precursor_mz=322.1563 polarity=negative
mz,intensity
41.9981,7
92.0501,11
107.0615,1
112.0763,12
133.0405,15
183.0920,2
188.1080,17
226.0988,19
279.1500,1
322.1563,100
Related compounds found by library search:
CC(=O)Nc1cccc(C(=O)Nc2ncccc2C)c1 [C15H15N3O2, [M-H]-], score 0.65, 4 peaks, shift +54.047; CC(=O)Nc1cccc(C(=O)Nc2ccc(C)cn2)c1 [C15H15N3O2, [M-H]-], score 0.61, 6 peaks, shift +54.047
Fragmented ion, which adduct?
[M-H]-
What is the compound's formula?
C19H21N3O2
What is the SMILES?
Cc1ccnc(NC(=O)c2cccc(NC(=O)C3CCCC3)c2)c1
Instrument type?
Orbitrap ID-X
Which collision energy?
merged NCE 20/45/60
